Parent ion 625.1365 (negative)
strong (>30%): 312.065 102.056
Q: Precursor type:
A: [2M-H]-
Q: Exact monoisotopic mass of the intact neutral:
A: 313.0717
Q: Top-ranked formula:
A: C14H16ClNO5
Q: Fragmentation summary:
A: 312.065 C14H15ClNO5-; 102.056 C4H8NO2-
Q: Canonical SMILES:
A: CC(C)(NC(=O)Cc1cc(Cl)c2c(c1)OCCO2)C(=O)O
Q: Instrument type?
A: Bruker timsTOF Pro 2
Q: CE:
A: 40 eV
Q: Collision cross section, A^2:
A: 232.5
